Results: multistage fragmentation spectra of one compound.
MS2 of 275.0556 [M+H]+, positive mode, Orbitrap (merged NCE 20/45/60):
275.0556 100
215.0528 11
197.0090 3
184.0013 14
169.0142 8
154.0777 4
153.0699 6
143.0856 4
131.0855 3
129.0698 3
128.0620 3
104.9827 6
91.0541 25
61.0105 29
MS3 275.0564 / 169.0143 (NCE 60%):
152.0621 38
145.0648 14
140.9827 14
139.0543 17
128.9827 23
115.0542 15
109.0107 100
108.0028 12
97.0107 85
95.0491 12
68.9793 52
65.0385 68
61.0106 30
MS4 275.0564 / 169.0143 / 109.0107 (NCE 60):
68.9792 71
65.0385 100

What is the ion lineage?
C15H15OS2+, minus C7H6O gives C8H9S2+, minus C2H4S gives C6H5S+
1. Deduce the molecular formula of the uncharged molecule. C15H14OS2
2. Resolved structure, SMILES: O=C1C(=Cc2ccccc2)CCC1=C1SCCS1
